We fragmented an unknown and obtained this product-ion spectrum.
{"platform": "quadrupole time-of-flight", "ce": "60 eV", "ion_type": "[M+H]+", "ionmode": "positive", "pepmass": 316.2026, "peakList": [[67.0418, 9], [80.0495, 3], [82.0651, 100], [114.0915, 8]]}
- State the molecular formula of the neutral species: C18H25N3O2
- Compound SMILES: CCCN(Cc1ccc(C#N)cc1)C(=O)C1CC(OC)CN1C
